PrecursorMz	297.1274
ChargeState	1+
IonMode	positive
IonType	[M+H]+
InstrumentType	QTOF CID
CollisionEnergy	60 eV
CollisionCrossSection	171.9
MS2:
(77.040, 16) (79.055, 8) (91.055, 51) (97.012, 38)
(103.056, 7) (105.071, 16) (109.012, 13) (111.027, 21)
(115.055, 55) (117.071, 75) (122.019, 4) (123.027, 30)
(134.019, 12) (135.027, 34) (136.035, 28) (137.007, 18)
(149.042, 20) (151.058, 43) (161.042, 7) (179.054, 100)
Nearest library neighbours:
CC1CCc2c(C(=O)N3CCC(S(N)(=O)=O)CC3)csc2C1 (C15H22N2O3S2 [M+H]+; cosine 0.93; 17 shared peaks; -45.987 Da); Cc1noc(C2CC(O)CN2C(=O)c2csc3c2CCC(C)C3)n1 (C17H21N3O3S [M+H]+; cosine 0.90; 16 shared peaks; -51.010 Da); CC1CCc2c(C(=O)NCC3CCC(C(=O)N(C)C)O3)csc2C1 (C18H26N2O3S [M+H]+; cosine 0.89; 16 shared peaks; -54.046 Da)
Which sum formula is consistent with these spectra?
C14H20N2O3S
PRECURSOR_FORMULA:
C14H21N2O3S+
Exercise: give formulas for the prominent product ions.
179.054 C10H11OS+; 151.058 C9H11S+; 97.012 C5H5S+
Translate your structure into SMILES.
CNC(=O)C(O)CNC(=O)c1csc2c1CCC(C)C2
Identified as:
2-hydroxy-N-methyl-3-[(6-methyl-4,5,6,7-tetrahydro-1-benzothiophen-3-yl)formamido]propanamide
